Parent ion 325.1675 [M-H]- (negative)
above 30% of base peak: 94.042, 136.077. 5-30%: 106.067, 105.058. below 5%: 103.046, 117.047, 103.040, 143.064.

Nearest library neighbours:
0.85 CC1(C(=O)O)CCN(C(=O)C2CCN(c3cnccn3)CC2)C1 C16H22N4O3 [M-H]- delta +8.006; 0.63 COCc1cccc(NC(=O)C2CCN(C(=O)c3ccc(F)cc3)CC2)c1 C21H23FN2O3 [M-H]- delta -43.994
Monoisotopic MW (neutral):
326.1743
What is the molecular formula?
C18H22N4O2
Which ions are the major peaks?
136.077 C8H10NO-, 106.067 C7H8N-, 94.042 C4H4N3-
Anyone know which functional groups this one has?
amide; methoxy; benzene ring; piperidine; pyrimidine
Chemical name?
N-[3-(methoxymethyl)phenyl]-1-(pyrimidin-2-yl)piperidine-4-carboxamide
Top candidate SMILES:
COCc1cccc(NC(=O)C2CCN(c3ncccn3)CC2)c1
Instrument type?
Bruker timsTOF Pro 2
CE:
60 eV
Collision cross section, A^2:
189.5
